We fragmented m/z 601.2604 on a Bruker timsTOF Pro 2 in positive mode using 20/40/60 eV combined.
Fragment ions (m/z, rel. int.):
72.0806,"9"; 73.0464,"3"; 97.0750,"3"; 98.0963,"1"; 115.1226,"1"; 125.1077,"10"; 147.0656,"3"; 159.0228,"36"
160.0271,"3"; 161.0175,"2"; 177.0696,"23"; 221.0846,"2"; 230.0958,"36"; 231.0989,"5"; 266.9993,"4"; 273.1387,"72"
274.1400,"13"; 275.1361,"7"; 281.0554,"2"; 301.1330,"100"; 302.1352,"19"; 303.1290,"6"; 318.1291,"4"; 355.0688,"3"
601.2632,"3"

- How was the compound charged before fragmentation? [2M+H]+
- What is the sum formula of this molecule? C12H20N4O3S
- State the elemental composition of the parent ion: C24H41N8O6S2+
- Identify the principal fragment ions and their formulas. 301.1330 C12H21N4O3S+, 230.0958 C9H16N3O2S+, 125.1077 C7H13N2+, 72.0806 C4H10N+
- Count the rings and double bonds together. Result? 5
- Enter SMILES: CCC1C(=O)NCCCN1S(=O)(=O)c1c(C)n[nH]c1C
